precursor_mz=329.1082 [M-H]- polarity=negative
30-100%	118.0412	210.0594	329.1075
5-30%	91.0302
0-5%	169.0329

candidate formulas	C16H18N4O2S (+1.3 ppm), C21H15FN2O (-4.1 ppm), C23H19Cl (-6.2 ppm), C14H17F3N4S (+8.7 ppm), C14H28Cl2O2S (-9.8 ppm); 67 CHNOPSFCl formulas within 10 ppm
formula	C16H18N4O2S
fragments	210.0594 C10H12NO2S-, 169.0329 C8H9O2S-, 118.0412 C6H4N3-
smiles	Cc1ccc(S(=O)(=O)NC(C)c2nnc3ccccn23)cc1C
name	3,4-dimethyl-N-(1-{[1,2,4]triazolo[4,3-a]pyridin-3-yl}ethyl)benzene-1-sulfonamide
instrument	Bruker timsTOF Pro 2
collision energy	20/40/60 eV combined
ccs	175.6
